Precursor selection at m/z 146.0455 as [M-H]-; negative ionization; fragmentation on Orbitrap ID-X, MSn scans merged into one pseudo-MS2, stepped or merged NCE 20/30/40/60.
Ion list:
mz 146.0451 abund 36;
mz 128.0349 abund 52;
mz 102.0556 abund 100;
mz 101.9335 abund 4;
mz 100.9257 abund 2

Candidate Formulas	C5H9NO4 (-2.6 ppm)
Formula	C5H9NO4
Fragments	128.0349 C5H6NO3-; 102.0556 C4H8NO2-
Class	Amino acids, peptides, and analogues
Np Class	Amino acids and Peptides; Small peptides; Aminoacids
Smiles	NC(CCC(=O)O)C(=O)O
Name	L-glutamic acid
